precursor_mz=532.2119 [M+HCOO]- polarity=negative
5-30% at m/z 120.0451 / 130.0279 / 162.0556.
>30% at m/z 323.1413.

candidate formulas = C21H29F4N7S (-0.9 ppm), C26H26FN7O2 (+1.0 ppm), C20H33F4N3O4S (+1.9 ppm); 108 CHNOPSFCl formulas within 5 ppm
formula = C26H26FN7O2
fragments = 162.0556 C9H8NO2-, 120.0451 C7H6NO-
class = Piperazines
smiles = C=CC(=O)Nc1cccc(Oc2nc(Nc3ccc(N4CCN(C)CC4)c(F)c3)nc3[nH]ccc23)c1
name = Avitinib
instrument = Orbitrap ID-X
collision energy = 60% (normalized)
